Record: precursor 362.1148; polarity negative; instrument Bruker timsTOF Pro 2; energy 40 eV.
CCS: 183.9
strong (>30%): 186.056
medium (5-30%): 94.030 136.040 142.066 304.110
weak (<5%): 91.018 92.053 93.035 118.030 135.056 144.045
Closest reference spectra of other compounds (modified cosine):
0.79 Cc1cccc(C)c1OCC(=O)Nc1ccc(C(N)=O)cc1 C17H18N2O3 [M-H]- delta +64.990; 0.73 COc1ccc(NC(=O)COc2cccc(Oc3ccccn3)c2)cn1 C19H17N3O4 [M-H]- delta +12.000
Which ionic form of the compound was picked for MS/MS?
[M-H]-
Deduce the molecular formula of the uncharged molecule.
C20H17N3O4
Which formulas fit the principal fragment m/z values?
186.056 C11H8NO2-; 142.066 C10H8N-; 136.040 C7H6NO2-; 135.056 C7H7N2O-; 94.030 C5H4NO-
Annotation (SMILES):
NC(=O)c1ccc(NC(=O)COc2cccc(Oc3ccccn3)c2)cc1
